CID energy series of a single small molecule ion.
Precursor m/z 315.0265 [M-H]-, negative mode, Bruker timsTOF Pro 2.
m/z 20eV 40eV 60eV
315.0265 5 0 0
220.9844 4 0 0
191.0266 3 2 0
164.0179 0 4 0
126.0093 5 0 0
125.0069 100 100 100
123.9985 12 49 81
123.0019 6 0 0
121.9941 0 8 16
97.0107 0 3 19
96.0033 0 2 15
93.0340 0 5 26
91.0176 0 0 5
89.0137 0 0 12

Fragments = 125.0069 C6H5OS-; 123.9985 C6H4OS-; 121.9941 C5H2N2S-; 97.0107 C5H5S-; 96.0033 C5H4S-; 93.0340 C6H5O-
Formula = C15H12N2O2S2
Smiles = N#Cc1ccsc1N1CCC(Sc2ccccc2O)C1=O
